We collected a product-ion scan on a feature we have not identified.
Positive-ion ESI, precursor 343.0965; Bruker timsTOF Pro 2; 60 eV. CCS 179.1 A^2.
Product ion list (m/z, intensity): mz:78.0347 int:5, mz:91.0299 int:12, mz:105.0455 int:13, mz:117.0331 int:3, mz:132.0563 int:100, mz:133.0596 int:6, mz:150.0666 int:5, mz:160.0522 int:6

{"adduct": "[M+H]+", "formula": "C17H15ClN4O2", "name": "8-chloro-2-methyl-4-{3-methyl-3H-imidazo[4,5-b]pyridine-7-carbonyl}-3,4-dihydro-2H-1,4-benzoxazine", "smiles": "O=C(c1ccnc2c1ncn2C)N1CC(C)Oc2c(Cl)cccc21"}
